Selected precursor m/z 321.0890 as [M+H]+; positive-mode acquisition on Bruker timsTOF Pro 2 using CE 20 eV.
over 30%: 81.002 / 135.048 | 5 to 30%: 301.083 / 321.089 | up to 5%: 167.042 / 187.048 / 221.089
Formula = C13H15F3N2O2S
Fragments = 301.083 C13H15F2N2O2S+, 187.048 C8H6F3N2+, 135.048 C5H11O2S+, 81.002 CH5O2S+
Neutral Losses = FH (hydrogen fluoride) to 301.083
Smiles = CC(CCS(C)(=O)=O)Nc1ccc(C(F)(F)F)c(C#N)c1
